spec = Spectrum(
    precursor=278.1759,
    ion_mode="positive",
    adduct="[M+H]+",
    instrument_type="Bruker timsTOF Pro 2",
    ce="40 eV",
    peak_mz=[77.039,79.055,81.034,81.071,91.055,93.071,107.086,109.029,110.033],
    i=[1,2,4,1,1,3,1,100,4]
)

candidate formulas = C9H23N7OS (+0.5 ppm), C16H23NO3 (+3.0 ppm), C14H25F2NS (+3.8 ppm), C14H20FN5 (-6.0 ppm); 9 CHNOPSFCl formulas within 10 ppm
formula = C16H23NO3
smiles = Cc1cc(C(=O)N2CCCC2C2CCCCC2O)co1
name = 2-[1-(5-methylfuran-3-carbonyl)pyrrolidin-2-yl]cyclohexan-1-ol
